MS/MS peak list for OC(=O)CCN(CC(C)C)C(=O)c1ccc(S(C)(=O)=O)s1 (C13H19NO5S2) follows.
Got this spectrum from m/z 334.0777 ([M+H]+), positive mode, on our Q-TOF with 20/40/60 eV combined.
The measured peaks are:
s 30-100%: 188.9683 [C6H5O3S2+]	97.9828 | m 5-30%: 274.0578 [C11H16NO3S2+]	316.0682 [C13H18NO4S2+]	126.9855	86.0967 [C5H12N+]	190.9643	69.9875
